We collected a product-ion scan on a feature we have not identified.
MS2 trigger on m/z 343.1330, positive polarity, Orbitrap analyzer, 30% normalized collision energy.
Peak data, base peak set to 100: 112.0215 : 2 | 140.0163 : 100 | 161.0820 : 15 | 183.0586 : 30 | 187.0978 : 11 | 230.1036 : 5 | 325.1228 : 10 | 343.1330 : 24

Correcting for [M+H]+, the parent compound comes out at 343.1330 - 1.0073 = 342.1257 Da.
Note: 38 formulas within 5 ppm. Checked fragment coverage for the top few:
C16H18N6OS -1.6 ppm, 100%
C15H22N2O5S +2.3 ppm, 82%
C8H20ClFN10S -2.5 ppm, 85%
C13H19FN6O2S -5.0 ppm, 100%
Candidate C16H18N6OS preferred (-1.6 ppm, RDBE 11); candidates such as C13H19FN6O2S achieve the same coverage only with more heteroatom kinds.
Assign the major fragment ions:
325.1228 C16H17N6S+, loss of water (H2O)
230.1036 C11H12N5O+, loss of C5H7NS
187.0978 C10H11N4+, loss of C6H8N2OS
183.0586 C8H11N2OS+, loss of C8H8N4
161.0820 C8H9N4+, loss of C8H10N2OS
140.0163 C6H6NOS+, loss of C10H13N5
Give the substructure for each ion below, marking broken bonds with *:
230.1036 *C(=O)NCCNc1cc(-n2cccc2)ncn1
187.0978 *CCNc1cc(-n2cccc2)ncn1
183.0586 *CCNC(=O)c1sc(C)nc1C
161.0820 *Nc1cc(-n2cccc2)ncn1
Formula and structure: C16H18N6OS; Cc1nc(C)c(C(=O)NCCNc2cc(-n3cccc3)ncn2)s1
